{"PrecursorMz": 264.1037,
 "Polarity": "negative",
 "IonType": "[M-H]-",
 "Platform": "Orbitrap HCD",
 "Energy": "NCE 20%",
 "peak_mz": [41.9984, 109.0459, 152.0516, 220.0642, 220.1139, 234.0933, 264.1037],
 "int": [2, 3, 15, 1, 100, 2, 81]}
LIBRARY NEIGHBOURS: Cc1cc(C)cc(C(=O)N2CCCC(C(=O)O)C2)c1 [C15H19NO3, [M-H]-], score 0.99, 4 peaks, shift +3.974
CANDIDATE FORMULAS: C12H18F3NS (-0.9 ppm), C11H21Cl2N3 (-1.0 ppm), C14H16FNO3 (-1.7 ppm); 10 CHNOPSFCl formulas within 5 ppm
FORMULA: C14H16FNO3
PRECURSOR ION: C14H15FNO3-
NEUTRAL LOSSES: CO2 (carbon dioxide) to 220.1139
SMILES: Fc1cc(C(=O)N2CCC(C)(C(=O)O)C2)ccc1C
